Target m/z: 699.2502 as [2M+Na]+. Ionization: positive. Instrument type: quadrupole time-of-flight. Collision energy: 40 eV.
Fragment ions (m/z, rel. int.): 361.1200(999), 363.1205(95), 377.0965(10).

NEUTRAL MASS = 338.1300
FORMULA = C16H22N2O4S
